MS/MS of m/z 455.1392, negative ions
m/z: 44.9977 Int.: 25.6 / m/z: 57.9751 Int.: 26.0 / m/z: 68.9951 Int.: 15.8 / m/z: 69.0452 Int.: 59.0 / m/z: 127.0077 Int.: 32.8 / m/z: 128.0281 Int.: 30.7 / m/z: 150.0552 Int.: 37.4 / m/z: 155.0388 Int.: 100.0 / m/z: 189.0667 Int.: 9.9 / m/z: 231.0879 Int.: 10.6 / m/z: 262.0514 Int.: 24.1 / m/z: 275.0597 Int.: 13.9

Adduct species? [M+HCOO]-. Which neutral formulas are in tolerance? C21H22N4O3S (-0.6 ppm), C13H26N6O5S2 (+0.9 ppm), C19H16F2N8O (-1.3 ppm); 85 CHNOPSFCl formulas within 5 ppm. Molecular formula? C21H22N4O3S. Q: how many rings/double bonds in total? 13. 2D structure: CCn1c(CNC(=O)c2ccc(OC)cc2)nnc1SCC(=O)c1ccccc1. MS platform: Orbitrap ID-X. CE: NCE 60%.
